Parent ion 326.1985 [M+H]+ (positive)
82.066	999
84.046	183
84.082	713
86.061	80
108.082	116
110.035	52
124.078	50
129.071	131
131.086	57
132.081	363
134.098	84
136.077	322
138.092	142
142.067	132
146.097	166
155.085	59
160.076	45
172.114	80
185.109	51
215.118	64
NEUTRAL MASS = 325.1903
CANDIDATE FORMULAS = C16H28N3O2P (-2.1 ppm), C18H23N5O (+3.0 ppm), C14H28FNO6 (+3.6 ppm), C13H23F4N5 (+7.0 ppm), C17H27NO5 (+7.1 ppm); 20 CHNOPSFCl formulas within 10 ppm
FORMULA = C18H23N5O
FRAGMENTS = 142.067 C10H8N+, 134.098 C9H12N+, 132.081 C9H10N+, 110.035 C4H4N3O+, 86.061 C4H8NO+, 84.082 C5H10N+, 84.046 C4H6NO+, 82.066 C5H8N+
DIAGNOSTIC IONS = 84.082 = tetrahydropyridinium (piperidine type)
SMILES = N1CCC(n2nnc(C(=O)N3CCc4ccccc4C3)c2C)CC1
NAME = 2-[5-methyl-1-(piperidin-4-yl)-1H-1,2,3-triazole-4-carbonyl]-1,2,3,4-tetrahydroisoquinoline
INSTRUMENT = Bruker timsTOF Pro 2
COLLISION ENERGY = 40 eV
CCS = 192.4
